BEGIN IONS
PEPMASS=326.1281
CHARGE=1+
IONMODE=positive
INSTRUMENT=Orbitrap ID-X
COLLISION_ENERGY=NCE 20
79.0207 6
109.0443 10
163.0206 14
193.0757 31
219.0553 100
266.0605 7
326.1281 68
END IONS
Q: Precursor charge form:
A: [M+H]+
Q: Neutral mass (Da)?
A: 325.1215
Q: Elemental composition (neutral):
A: C21H15N3O
Q: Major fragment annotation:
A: 266.0605 C19H8NO+; 219.0553 C14H7N2O+; 193.0757 C13H9N2+
Q: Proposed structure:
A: Cc1ccccc1NC(=O)c1cc(C#N)c2c3ccccc3ccn12
